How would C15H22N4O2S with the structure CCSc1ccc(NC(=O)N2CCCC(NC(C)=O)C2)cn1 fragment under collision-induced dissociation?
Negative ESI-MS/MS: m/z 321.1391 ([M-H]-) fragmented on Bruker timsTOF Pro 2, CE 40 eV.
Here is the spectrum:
248.0866|6 (C12H14N3OS-), 234.0726|2 (C11H12N3OS-), 190.0577|2, 150.9969|9 (C6H3N2OS-), 141.1035|100 (C7H13N2O-),
139.0880|28 (C7H11N2O-)
